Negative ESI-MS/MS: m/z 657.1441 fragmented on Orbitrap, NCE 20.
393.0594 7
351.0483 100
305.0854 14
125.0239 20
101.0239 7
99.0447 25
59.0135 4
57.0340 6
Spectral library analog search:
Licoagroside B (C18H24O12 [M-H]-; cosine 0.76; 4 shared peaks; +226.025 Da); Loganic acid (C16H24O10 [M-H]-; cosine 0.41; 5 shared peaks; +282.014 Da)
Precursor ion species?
[M-H]-
Molecular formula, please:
C31H30O16
Calculated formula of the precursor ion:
C31H29O16-
Which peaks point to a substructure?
59.0135 = acetate or sugar cross-ring ion
What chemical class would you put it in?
Phenylpropanoids and polyketides > Coumarins and derivatives > Coumarin glycosides
What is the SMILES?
COc1cc2cc(Oc3ccc4ccc(=O)oc4c3)c(=O)oc2cc1OC1OC(COC(=O)CC(C)(O)CC(=O)O)C(O)C(O)C1O
What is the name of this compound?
HY-N8128
Q: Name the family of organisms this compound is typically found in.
Thymelaeaceae
